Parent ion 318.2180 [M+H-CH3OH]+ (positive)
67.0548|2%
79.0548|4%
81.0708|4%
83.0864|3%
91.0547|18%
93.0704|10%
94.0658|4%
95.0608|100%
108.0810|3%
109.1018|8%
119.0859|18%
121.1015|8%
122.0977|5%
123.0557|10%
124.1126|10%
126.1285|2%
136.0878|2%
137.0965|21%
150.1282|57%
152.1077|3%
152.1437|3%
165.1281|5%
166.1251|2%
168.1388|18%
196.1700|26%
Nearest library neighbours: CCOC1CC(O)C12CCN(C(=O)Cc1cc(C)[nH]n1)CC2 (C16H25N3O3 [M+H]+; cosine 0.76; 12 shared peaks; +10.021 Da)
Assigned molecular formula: C19H31N3O3
Rings/DBs: 6
Structure, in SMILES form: CCOC1CC(N(C)C(=O)C(OC)c2cnn(C)c2)C12CCCCC2
Name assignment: N-{3-ethoxyspiro[3.5]nonan-1-yl}-2-methoxy-N-methyl-2-(1-methyl-1H-pyrazol-4-yl)acetamide
Instrument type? Bruker timsTOF Pro 2
CE: 40 eV
CCS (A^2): 175.5
